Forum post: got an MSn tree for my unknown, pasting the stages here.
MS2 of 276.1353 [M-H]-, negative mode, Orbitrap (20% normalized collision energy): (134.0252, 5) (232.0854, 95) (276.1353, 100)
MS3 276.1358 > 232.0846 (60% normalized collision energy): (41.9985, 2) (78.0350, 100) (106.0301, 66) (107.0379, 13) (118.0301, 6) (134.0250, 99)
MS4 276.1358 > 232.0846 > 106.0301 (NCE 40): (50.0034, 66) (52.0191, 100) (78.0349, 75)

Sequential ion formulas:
C14H18N3O3- -(C2H6N)-> C12H12N2O3- -(C6H8NO2)-> C6H4NO-
1. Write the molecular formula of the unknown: C14H19N3O3
2. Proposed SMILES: NCCOc1ccc(NC(=O)C2CCC(=O)NC2)cc1
